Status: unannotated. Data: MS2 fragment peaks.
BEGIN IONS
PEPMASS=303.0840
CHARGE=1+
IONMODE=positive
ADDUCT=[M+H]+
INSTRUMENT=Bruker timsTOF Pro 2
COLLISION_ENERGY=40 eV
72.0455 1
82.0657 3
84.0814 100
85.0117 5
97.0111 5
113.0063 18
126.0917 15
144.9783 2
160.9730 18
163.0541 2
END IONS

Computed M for [M+H]+: 303.0840 - 1.0073 = 302.0767
57 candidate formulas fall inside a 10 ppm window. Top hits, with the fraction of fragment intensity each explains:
C7H13F3N6O2S -1.8 ppm, 100%
C10H12F2N6OS +1.9 ppm, 100%
C12H18N2O3S2 +2.8 ppm, 100%
C8H14F3N4O3P +3.8 ppm, 100%
Coverage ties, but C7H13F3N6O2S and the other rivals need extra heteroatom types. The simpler C12H18N2O3S2 is right (+2.8 ppm; RDBE 5).
Assign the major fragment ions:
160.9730 C5H5O2S2+, loss of C7H14N2O
126.0917 C7H12NO+, loss of C5H7NO2S2
97.0111 C5H5S+, loss of C7H14N2O3S
85.0117 C4H5S+, loss of C8H14N2O3S
84.0814 C5H10N+, loss of C7H9NO3S2; tetrahydropyridinium (piperidine type)
Suggested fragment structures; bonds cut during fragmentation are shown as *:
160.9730 *S(=O)(=O)c1ccc(C)s1
126.0917 *C1CCN(C(C)=O)CC1
97.0111 *c1ccc(C)s1
85.0117 *c1ccc(*)s1
In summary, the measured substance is CC(=O)N1CCC(NS(=O)(=O)c2ccc(C)s2)CC1, of composition C12H18N2O3S2.
